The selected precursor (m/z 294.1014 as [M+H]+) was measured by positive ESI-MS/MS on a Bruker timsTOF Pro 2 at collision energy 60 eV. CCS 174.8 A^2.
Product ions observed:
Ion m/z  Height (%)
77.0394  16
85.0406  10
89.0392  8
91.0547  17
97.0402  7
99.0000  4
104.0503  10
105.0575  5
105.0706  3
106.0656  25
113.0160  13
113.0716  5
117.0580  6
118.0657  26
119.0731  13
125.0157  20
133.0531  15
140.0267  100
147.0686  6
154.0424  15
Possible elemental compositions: C9H13F2N5O4 (+1.9 ppm), C11H19NO6S (+2.8 ppm), C14H16ClN3O2 (+3.5 ppm), C9H17Cl2N7 (+6.4 ppm), C11H17ClF5N (-9.7 ppm); 37 CHNOPSFCl formulas within 10 ppm. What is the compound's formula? C14H16ClN3O2. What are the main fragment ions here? 140.0267 C7H7ClN+; 125.0157 C7H6Cl+; 118.0657 C8H8N+; 106.0656 C7H8N+; 91.0547 C7H7+. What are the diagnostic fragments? 125.0157 = chlorobenzyl, 77.0394 = phenyl. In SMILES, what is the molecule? Cc1ccc(Cl)cc1NC(=O)COc1cnn(CC)c1. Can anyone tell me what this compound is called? N-(5-chloro-2-methylphenyl)-2-[(1-ethyl-1H-pyrazol-4-yl)oxy]acetamide.
